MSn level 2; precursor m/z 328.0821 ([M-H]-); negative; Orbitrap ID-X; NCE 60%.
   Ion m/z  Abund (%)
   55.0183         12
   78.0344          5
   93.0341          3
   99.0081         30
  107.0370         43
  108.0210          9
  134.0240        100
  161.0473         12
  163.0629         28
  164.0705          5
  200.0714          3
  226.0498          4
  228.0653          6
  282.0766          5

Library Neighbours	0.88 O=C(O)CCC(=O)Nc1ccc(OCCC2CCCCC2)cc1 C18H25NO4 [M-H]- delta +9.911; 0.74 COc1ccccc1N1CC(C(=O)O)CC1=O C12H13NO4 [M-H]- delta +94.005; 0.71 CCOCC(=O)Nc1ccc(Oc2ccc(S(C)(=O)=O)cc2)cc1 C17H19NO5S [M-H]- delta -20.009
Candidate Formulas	C9H19N3O8S (+0.3 ppm), C15H17F2NO3S (-1.0 ppm), C17H15NO6 (-1.7 ppm), C9H18F2N5O2PS (+2.1 ppm); 32 CHNOPSFCl formulas within 5 ppm
Formula	C17H15NO6
Precursor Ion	C17H14NO6-
Fragments	134.0240 C7H4NO2-; 107.0370 C6H5NO-; 99.0081 C4H3O3-
Name	4-[4-(1,3-benzodioxol-5-yloxy)anilino]-4-oxobutanoic acid
Smiles	c12ccc(Oc3ccc(NC(=O)CCC(=O)O)cc3)cc1OCO2
